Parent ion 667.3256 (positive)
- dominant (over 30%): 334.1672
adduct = [2M+H]+
formula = C19H19N5O
precursor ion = C38H39N10O2+
fragments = 334.1672 C19H20N5O+
instrument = Bruker timsTOF Pro 2
collision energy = 40 eV
ccs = 264.4
